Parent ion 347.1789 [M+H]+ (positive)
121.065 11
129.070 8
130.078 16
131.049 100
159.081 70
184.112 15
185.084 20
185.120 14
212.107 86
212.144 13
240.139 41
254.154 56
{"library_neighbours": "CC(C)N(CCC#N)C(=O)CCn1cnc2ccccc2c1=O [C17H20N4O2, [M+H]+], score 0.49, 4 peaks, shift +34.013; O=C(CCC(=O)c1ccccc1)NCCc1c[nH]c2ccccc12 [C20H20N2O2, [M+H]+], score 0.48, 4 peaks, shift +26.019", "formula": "C19H26N2O2S", "precursor_ion": "C19H27N2O2S+", "fragments": "212.107 C14H14NO+; 159.081 C11H11O+; 131.049 C9H7O+", "smiles": "c1c(C(=O)N2CCCC23CCCS(=N)(=O)C3)cccc1C1CCC1", "instrument": "Orbitrap ID-X", "collision_energy": "NCE 60"}
